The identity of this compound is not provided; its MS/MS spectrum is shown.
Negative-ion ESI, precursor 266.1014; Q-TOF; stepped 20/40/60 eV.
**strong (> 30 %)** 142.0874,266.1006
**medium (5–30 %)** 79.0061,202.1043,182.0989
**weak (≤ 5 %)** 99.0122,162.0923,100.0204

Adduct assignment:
[M-H]-
Chemical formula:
C11H16F3NO3
Structure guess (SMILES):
CC1(C(=O)O)CCCN(C(=O)CCC(F)(F)F)C1
